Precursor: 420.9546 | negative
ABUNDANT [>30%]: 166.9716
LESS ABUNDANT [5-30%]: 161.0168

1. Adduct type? [M-H]-
2. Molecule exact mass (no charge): 421.9620
3. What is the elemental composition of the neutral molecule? C17H11ClN2O3S3
4. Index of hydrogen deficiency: 13
5. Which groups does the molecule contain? amide; sulfone; benzene ring; thiophene; thiazole; aryl chloride
6. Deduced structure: CS(=O)(=O)c1ccc2nc(NC(=O)c3sc4ccccc4c3Cl)sc2c1
7. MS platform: Orbitrap ID-X
8. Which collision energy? 60% (normalized)
